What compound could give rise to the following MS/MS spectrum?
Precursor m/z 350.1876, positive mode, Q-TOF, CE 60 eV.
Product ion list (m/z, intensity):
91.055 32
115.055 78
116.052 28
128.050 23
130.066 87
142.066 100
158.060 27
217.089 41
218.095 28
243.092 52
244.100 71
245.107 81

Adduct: [M+H]+. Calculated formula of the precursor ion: C21H24N3O2+. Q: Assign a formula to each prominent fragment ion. 245.107 C17H13N2+; 244.100 C17H12N2+; 243.092 C17H11N2+; 217.089 C16H11N+; 158.060 C10H8NO+; 142.066 C10H8N+; 130.066 C9H8N+; 91.055 C7H7+. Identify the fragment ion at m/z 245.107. C17H13N2+. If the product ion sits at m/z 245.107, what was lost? C4H11NO2. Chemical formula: C21H23N3O2. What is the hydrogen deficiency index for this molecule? 12. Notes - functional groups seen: amide, methoxy, aniline nitrogen, benzene ring, pyridine. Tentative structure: COc1nc2ccccc2cc1CNc1cccc(CN(C)C(C)=O)c1.
